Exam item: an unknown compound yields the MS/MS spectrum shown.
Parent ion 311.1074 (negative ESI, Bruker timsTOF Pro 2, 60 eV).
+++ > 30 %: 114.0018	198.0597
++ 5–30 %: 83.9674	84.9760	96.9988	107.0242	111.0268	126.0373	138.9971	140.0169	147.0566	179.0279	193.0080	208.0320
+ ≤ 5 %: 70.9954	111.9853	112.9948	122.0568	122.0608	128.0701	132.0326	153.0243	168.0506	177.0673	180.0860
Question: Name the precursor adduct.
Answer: [M-H]-
Question: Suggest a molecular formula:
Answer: C14H20N2O4S
Question: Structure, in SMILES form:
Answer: CC(C)c1nc(C(=O)N(CC(=O)O)C2CCOCC2)cs1
